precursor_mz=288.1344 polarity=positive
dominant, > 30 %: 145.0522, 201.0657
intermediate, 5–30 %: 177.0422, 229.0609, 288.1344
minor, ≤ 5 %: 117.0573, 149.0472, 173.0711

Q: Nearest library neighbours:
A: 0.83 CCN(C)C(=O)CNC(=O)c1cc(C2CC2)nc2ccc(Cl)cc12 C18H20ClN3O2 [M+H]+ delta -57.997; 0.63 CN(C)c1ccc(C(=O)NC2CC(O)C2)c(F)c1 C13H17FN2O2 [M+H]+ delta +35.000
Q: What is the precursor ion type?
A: [M+H]+
Q: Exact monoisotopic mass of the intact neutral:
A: 287.1270
Q: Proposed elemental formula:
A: C15H17N3O3
Q: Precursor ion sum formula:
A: C15H18N3O3+
Q: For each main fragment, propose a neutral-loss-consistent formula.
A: 229.0609 C12H9N2O3+; 201.0657 C11H9N2O2+; 145.0522 C9H7NO+; 117.0573 C8H7N+
Q: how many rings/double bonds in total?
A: 9
Q: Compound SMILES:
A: CC(C)NC(=O)CNC(=O)c1ccnc(-c2ccco2)c1
Q: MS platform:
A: Orbitrap ID-X
Q: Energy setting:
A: stepped or merged NCE 20/30/60
